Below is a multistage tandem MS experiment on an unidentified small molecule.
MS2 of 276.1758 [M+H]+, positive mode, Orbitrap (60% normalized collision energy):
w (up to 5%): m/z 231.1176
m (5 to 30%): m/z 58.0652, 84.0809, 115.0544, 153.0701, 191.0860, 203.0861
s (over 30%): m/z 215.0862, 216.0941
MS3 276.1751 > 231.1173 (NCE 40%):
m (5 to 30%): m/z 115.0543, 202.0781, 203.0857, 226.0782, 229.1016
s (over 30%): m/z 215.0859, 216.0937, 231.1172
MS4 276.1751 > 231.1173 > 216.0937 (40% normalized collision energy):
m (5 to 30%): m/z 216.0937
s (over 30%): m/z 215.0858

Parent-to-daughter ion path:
C20H22N+ -(C2H7N)-> C18H15+ -(CH3)-> C17H12+
FORMULA	C20H21N
SMILES	CN(C)CCC=C1c2ccccc2C=Cc2ccccc21
NAME	cyclobenzaprine
